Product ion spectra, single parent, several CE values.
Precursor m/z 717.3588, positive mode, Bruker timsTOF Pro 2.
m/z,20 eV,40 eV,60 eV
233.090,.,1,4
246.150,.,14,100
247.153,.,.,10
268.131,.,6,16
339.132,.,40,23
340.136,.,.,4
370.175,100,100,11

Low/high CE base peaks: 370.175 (C18H25N3NaO4+) / 246.150 (C15H20NO2+).
adduct	[2M+Na]+
fragments	370.175 C18H25N3NaO4+; 268.131 C15H19NNaO2+; 246.150 C15H20NO2+
formula	C18H25N3O4
smiles	CNC(=O)NC(=O)C(C)N1Cc2ccccc2OC2(CCOCC2)C1
